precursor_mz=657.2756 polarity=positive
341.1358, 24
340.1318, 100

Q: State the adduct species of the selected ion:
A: [2M+Na]+
Q: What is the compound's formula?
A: C18H20FNO3
Q: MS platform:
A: Bruker timsTOF Pro 2
Q: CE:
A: 60 eV
Q: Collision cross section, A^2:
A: 254.3
